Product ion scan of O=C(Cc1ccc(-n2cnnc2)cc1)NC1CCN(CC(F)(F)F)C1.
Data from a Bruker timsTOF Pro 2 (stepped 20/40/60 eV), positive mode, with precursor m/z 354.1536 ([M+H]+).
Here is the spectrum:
m/z (Th) = 89.0392 90.0467 110.0218 131.0603 152.0686 158.0719 159.0796 169.0953 186.0669 203.0934 229.1090 354.1543
RA = 4 7 4 22 15 8 24 5 20 3 3 100
ann = - - [C3H3F3N+] - [C6H9F3N+] - [C11H11O+] [C6H12F3N2+] [C10H8N3O+] [C10H11N4O+] [C12H13N4O+] [C16H19F3N5O+]
Ion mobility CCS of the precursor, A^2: 184.4
